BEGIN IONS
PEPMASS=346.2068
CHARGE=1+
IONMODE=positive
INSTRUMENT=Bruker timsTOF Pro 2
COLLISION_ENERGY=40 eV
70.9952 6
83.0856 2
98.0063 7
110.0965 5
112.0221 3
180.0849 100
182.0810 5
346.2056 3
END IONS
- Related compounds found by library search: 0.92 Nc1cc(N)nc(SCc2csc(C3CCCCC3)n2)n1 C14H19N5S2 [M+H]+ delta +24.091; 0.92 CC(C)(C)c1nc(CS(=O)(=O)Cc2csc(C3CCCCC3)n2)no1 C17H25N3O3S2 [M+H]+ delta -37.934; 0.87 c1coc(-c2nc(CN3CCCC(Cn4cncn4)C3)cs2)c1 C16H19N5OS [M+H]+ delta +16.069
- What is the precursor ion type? [M+H]+
- Candidate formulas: C18H27N5S (+2.3 ppm), C9H28ClN9O3 (-2.4 ppm), C18H24FN5O (+8.8 ppm), C17H26F3N3O (-9.5 ppm); 24 CHNOPSFCl formulas within 10 ppm
- Which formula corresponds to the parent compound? C18H27N5S
- formula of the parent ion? C18H28N5S+
- What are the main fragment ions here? 180.0849 C10H14NS+; 98.0063 C4H4NS+
- What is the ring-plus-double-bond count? 8
- Structure, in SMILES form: Cc1nnc2n1CC(CNCc1csc(C3CCCCC3)n1)CC2
